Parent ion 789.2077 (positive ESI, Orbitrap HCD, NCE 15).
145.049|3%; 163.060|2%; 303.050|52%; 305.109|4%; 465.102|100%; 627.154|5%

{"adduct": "[M+H]+", "neutral_mass": "788.2011", "formula": "C33H40O22", "rdbe": "14", "np_class": "Shikimates and Phenylpropanoids; Flavonoids; Flavonols", "smiles": "O=c1c(OC2OC(CO)C(O)C(O)C2O)c(-c2ccc(O)c(O)c2)oc2cc(OC3OC(COC4OC(CO)C(O)C(O)C4O)C(O)C(O)C3O)cc(O)c12", "name": "Quercetin 3-O-beta-D-glucose-7-O-beta-D-gentiobioside"}
